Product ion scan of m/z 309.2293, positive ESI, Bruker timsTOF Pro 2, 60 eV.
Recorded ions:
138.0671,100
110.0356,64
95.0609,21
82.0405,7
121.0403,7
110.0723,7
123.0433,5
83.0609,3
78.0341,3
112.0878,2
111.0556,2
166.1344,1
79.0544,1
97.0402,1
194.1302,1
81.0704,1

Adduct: [M+H]+
Formula: C16H28N4O2
Precursor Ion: C16H29N4O2+
Fragments: 138.0671 C6H8N3O+; 123.0433 C7H7O2+; 121.0403 C6H5N2O+; 110.0723 C5H8N3+; 95.0609 C5H7N2+; 83.0609 C4H7N2+
Smiles: CCc1c(NC(=O)NC2(C)CCOCC2)cnn1CC(C)C
